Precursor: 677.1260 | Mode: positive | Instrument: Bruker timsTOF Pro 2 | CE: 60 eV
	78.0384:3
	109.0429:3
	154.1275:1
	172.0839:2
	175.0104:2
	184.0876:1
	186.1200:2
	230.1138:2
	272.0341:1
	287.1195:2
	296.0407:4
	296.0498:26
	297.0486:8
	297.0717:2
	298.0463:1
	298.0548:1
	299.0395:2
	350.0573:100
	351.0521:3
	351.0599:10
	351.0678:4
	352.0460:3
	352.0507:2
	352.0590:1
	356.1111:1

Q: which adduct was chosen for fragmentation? [2M+Na]+
Molecular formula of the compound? C16H13N3O3S
Proposed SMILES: COC(=O)c1cc(C(=O)Nc2ccsc2)n(-c2ccccc2)n1
